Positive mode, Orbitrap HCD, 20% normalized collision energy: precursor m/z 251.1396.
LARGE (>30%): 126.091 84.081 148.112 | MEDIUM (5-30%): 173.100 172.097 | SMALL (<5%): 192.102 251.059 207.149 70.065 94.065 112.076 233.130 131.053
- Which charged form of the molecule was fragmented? [M+H]+
- Write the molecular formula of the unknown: C13H18N2O3
- Annotated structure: CC(=O)N1CCCCC1c1ccc(C(=O)O)n1C
